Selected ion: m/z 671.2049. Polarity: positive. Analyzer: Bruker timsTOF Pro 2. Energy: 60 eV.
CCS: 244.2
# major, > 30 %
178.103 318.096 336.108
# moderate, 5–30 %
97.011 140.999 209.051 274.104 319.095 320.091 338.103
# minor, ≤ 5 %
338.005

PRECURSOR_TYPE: [2M+H]+. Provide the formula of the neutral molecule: C17H18FNO3S. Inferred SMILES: O=C(O)c1sccc1CN1CCC(O)(Cc2ccc(F)cc2)C1.
